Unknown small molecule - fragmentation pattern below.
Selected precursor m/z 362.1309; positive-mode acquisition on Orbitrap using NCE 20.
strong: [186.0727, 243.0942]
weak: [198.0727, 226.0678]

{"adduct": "[M+H]+", "formula": "C18H17F2N3O3", "groups": "lactam; methoxy; urea; benzene ring; aryl fluoride", "smiles": "COc1cc(F)c(C2CNC(=O)C2NC(=O)Nc2ccccc2)c(F)c1"}
